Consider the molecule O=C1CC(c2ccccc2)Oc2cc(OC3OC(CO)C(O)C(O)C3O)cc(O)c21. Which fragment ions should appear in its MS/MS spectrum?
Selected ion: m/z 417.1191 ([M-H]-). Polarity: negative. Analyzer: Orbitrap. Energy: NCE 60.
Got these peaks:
strong (>30%): 151.004 255.067
medium (5-30%): 107.014 119.051 145.066 169.066 171.045 187.077 211.077 213.056
